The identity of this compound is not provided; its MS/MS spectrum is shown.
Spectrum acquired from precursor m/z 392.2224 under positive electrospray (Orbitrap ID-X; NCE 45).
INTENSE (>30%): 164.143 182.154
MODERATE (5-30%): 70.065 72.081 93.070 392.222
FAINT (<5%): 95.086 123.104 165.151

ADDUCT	[M]+
FORMULA	C25H30NO3+
SMILES	O=C(OC1CC2CCC(C1)[N+]21CCCC1)C(O)(c1ccccc1)c1ccccc1
NAME	Trospium
